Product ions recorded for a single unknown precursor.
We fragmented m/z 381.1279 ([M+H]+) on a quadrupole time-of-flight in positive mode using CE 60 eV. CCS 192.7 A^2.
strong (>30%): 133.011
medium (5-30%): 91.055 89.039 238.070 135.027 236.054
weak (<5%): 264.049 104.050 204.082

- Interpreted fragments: 264.049 C16H10NOS+, 238.070 C15H12NS+, 236.054 C15H10NS+
- What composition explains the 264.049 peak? C16H10NOS+
- Candidate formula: C21H20N2O3S
- What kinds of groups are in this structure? amide, benzene ring, thiazole
- So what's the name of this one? N-[(1,4-dioxan-2-yl)methyl]-2,4-diphenyl-1,3-thiazole-5-carboxamide
- Proposed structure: O=C(NCC1COCCO1)c1sc(-c2ccccc2)nc1-c1ccccc1
